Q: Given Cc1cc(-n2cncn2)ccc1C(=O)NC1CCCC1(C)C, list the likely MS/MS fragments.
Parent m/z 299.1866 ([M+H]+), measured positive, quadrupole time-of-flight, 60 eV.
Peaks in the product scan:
131.0615 999
203.0939 793 C10H11N4O+
158.0720 734 C9H8N3+
89.0397 705 C7H5+
133.0768 598
159.0795 585
104.0509 577 C7H6N+
132.0548 447
91.0552 425 C7H7+
117.0342 397 C8H5O+
160.0871 393 C9H10N3+
CCS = 188.3
